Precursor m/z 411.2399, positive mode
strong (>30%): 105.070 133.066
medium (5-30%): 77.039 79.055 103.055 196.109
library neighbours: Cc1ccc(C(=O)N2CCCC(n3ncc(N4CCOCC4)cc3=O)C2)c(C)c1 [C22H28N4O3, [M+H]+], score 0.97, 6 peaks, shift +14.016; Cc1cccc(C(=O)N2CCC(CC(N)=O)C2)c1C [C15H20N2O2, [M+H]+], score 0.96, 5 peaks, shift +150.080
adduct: [M+H]+
formula: C23H30N4O3
fragments: 196.109 C9H14N3O2+; 133.066 C9H9O+; 105.070 C8H9+; 103.055 C8H7+; 77.039 C6H5+
diagnostic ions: 77.039 = phenyl
smiles: Cc1cccc(C(=O)N2CCCC(n3ncc(N4CCC(O)CC4)cc3=O)C2)c1C
instrument: Bruker timsTOF Pro 2
collision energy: 60 eV
ccs: 205.9
